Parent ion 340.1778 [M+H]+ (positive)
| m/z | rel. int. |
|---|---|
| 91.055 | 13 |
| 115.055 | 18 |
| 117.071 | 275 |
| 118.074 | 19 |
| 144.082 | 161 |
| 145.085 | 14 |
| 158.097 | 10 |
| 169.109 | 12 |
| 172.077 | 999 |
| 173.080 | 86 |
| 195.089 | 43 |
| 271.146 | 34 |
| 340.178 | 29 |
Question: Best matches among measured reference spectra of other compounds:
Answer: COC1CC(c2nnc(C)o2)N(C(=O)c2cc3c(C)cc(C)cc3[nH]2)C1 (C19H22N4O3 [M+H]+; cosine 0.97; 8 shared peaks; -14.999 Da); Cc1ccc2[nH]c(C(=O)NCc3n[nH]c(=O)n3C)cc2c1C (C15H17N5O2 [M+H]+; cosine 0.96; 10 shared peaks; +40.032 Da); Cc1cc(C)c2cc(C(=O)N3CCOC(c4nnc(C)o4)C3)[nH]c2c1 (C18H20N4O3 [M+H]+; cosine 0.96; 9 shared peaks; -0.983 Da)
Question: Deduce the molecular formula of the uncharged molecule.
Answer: C18H21N5O2
Question: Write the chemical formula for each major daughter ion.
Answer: 271.146 C16H19N2O2+; 195.089 C8H11N4O2+; 172.077 C11H10NO+; 144.082 C10H10N+
Question: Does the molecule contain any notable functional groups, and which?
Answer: amide, benzene ring, indole, morpholine
Question: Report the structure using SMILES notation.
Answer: C(=O)(c1cc2c(C)c(C)ccc2[nH]1)N1CCOC(Cn2ccnn2)C1
Question: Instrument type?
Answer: Bruker timsTOF Pro 2
Question: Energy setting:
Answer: stepped 20/40/60 eV
Question: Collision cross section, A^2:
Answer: 183.1
